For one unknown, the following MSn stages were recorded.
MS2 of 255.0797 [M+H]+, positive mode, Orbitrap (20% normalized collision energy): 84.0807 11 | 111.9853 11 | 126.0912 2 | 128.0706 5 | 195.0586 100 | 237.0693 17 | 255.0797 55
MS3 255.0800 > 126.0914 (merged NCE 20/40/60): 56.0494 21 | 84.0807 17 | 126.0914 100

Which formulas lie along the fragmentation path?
C11H15N2O3S+ -(C4H3NO2S)-> C7H12NO+
formula: C11H14N2O3S
smiles: c1ncsc1C(=O)N1CCCCC1CC(=O)O
